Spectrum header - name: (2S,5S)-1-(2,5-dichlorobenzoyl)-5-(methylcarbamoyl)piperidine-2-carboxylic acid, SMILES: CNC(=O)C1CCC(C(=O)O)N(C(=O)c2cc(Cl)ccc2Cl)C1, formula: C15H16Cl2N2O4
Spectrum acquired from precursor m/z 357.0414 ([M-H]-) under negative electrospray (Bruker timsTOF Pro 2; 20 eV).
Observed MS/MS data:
82.065:0.02;110.061:0.03;139.087:0.08;
144.962:0.25;167.083:0.03;277.075:0.21;
285.056:0.34;313.051:0.19;357.041:1.00
